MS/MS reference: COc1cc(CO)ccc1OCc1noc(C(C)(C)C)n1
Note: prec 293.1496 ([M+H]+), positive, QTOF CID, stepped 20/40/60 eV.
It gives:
**high (over 30%)** 293.1500 [C15H21N2O4+],263.1390 [C14H19N2O3+],191.0818 [C10H11N2O2+],164.0708
**mid (5 to 30%)** 275.1392 [C15H19N2O3+],209.0923 [C10H13N2O3+],160.0634 [C9H8N2O+],136.0758
Collision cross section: 172.7
